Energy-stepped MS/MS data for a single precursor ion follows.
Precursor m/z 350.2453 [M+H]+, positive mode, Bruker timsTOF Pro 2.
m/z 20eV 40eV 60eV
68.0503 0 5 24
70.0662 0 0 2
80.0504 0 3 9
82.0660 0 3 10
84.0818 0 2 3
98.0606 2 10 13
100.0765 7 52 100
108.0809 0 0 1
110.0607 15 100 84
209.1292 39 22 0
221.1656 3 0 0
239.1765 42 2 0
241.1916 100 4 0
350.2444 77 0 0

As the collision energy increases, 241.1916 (C13H25N2O2+) gives way to 100.0765 (C5H10NO+) as the dominant ion.
Question: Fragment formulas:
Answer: 241.1916 C13H25N2O2+; 239.1765 C13H23N2O2+; 209.1292 C11H17N2O2+; 110.0607 C6H8NO+; 100.0765 C5H10NO+; 98.0606 C5H8NO+; 82.0660 C5H8N+; 68.0503 C4H6N+
Question: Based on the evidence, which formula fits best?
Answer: C19H31N3O3
Question: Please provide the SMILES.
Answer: c1(C)noc(C)c1COC1CCN(CC(=O)N(CC(C)C)C2CC2)C1
